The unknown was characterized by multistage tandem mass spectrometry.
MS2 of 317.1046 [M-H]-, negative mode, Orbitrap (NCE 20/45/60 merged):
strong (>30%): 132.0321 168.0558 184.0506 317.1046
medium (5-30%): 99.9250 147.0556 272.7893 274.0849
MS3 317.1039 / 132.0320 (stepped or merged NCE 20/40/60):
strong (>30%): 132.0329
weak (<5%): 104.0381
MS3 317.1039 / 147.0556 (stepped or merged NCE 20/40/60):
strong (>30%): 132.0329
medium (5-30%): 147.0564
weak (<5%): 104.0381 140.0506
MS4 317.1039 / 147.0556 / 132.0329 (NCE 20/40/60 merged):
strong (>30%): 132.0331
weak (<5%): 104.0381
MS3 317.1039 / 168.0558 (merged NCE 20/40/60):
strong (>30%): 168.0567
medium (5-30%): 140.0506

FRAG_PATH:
C18H13N4O2-, minus C11H9N2O gives C7H4N2O-
C18H13N4O2-, minus C10H6N2O gives C8H7N2O-, minus CH3 gives C7H4N2O-
{"formula": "C18H14N4O2", "smiles": "n1[nH]c(-c2nc(-c3ccccc3OC)no2)cc1-c1ccccc1"}
